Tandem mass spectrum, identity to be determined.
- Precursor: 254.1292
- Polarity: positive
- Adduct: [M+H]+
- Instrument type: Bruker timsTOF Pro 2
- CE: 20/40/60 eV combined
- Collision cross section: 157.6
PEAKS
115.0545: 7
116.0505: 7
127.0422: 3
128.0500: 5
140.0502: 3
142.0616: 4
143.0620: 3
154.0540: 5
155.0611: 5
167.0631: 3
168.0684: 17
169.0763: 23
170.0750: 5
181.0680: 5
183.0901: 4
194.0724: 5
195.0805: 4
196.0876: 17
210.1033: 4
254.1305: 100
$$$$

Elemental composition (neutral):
C15H15N3O
Molecular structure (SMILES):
CC1CN(c2c(C#N)cnc3ccccc23)CCO1
